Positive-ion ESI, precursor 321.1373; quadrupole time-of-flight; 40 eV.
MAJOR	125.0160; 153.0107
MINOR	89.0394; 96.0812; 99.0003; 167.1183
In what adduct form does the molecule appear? [M+H]+
Monoisotopic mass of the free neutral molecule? 320.1292
Formula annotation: C17H21ClN2O2
Which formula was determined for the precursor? C17H22ClN2O2+
Telltale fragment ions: 125.0160 = chlorobenzyl
Please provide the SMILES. Cc1ccc(C(=O)N2CCC3(CCN(C)C3=O)CC2)cc1Cl
